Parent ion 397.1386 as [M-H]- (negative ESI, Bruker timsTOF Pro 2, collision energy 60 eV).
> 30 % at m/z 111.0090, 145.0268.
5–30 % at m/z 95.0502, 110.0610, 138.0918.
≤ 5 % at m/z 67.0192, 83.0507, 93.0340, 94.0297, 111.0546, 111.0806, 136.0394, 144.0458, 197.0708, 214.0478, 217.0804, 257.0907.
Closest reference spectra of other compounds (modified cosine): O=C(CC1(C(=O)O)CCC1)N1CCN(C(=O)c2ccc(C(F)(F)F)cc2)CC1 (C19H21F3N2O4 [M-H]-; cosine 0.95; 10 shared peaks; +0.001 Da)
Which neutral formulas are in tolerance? C11H23ClF4N6O3 (+0.6 ppm), C19H21F3N2O4 (+1.3 ppm), C9H23Cl2F3N10 (+5.6 ppm), C16H30O7S2 (+6.5 ppm), C17H29ClFO5P (+8.4 ppm); 146 CHNOPSFCl formulas within 10 ppm
MolecularFormula: C19H21F3N2O4
Write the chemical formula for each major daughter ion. 145.0268 C7H4F3-, 111.0090 C5H3O3-, 95.0502 C6H7O-
How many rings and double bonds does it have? 9
Inferred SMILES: N1(C(=O)CC2(C(=O)O)CCC2)CCN(C(=O)c2cccc(C(F)(F)F)c2)CC1
